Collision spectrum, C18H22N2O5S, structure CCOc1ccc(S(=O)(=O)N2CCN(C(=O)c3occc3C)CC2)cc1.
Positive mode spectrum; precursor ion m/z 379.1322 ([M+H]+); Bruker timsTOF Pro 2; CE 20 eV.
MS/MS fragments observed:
high [above 30% of base peak]: 379.1330, 109.0287, 297.0912, 185.0275, 149.0604
mid [5-30%]: 193.0978
